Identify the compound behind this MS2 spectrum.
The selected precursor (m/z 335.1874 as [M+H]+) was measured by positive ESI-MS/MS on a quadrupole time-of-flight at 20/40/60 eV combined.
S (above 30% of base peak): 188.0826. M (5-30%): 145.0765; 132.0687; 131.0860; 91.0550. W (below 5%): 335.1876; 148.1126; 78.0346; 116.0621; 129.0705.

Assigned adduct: [M+H]+. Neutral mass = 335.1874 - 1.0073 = 334.1801 Da.
We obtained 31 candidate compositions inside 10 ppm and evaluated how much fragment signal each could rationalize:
C17H23FN4O2 -1.1 ppm, 95%
C20H22N4O +2.3 ppm, 95%
C17H26N4OS -7.8 ppm, 95%
Rather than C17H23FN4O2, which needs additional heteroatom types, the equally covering C20H22N4O is selected (+2.3 ppm, RDBE 12).
Explained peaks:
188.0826 C10H10N3O+, loss of C10H13N
148.1126 C10H14N+, loss of C10H9N3O
145.0765 C9H9N2+, loss of C11H14N2O
132.0687 C8H8N2+, loss of C12H15N2O
131.0860 C10H11+, loss of C10H12N4O
91.0550 C7H7+, loss of C13H16N4O; benzyl/tropylium
Observed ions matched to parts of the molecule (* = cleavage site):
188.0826 *C(=O)NCCc1cn2ccccc2n1
148.1126 *N1CCCC1c1ccccc1
145.0765 *CCc1cn2ccccc2n1
132.0687 *Cc1cn2ccccc2n1
Here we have N-(2-{imidazo[1,2-a]pyridin-2-yl}ethyl)-2-phenylpyrrolidine-1-carboxamide, C20H22N4O, whose SMILES is O=C(NCCc1cn2ccccc2n1)N1CCCC1c1ccccc1.
